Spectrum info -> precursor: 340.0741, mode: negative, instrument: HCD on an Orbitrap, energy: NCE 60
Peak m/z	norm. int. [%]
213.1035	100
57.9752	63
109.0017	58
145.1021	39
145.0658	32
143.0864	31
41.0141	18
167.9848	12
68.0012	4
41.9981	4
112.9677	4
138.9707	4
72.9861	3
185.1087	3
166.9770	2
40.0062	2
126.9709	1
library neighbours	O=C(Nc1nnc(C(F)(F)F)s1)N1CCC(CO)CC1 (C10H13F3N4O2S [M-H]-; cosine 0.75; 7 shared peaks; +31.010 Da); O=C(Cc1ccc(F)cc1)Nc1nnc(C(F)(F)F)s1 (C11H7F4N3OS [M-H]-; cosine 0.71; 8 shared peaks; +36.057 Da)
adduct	[M-H]-
formula	C15H14F3N3OS
diagnostic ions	41.9981 = cyanate
groups	amide, benzene ring, trifluoromethyl
smiles	Cc1cc(C)cc(C2(C(=O)Nc3nnc(C(F)(F)F)s3)CC2)c1
